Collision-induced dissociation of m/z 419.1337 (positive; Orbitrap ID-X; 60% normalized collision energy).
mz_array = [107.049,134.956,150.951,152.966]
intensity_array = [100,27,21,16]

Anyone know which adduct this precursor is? [M+H-H2O]+. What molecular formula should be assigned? C21H24O10. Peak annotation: 107.049 C7H7O+. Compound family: Phenylpropanoids and polyketides / Linear 1,3-diarylpropanoids. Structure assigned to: Nothofagin. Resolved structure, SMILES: O=C(CCc1ccc(O)cc1)c1c(O)cc(O)c(C2OC(CO)C(O)C(O)C2O)c1O. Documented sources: Aspalathus linearis.
